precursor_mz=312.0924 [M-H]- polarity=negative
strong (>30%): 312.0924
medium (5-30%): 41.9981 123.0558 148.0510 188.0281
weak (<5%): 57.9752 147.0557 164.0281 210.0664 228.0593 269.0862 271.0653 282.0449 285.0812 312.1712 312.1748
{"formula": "C15H15N5OS", "precursor_ion": "C15H14N5OS-", "fragments": "188.0281 C9H6N3S-; 164.0281 C7H6N3S-; 148.0510 C7H6N3O-; 123.0558 C6H7N2O-; 41.9981 CNO-", "diagnostic_ions": "41.9981 = cyanate", "rdbe": "11", "groups": "thiophene; pyrimidine", "smiles": "c1(N2Cc3nc(C)[nH]c(=O)c3C2)ncnc2sc(C)c(C)c12", "instrument": "Orbitrap ID-X", "collision_energy": "NCE 20/45/60 merged"}
